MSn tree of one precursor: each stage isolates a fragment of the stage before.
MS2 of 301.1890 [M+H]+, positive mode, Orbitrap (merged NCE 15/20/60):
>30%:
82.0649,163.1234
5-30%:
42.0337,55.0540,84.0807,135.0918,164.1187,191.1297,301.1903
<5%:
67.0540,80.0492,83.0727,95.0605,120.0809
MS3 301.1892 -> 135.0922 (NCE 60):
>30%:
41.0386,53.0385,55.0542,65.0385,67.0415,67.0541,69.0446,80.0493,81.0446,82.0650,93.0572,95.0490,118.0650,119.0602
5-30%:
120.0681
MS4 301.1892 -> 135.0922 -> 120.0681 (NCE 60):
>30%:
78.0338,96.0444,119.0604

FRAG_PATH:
C14H21N8+ -(C6H10N6)-> C8H11N2+ -(CH3)-> C7H8N2+
What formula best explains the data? C14H20N8
Canonical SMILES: c1c(C2CC2)nnn1C1CCN(Cc2nnnn2C2CC2)C1
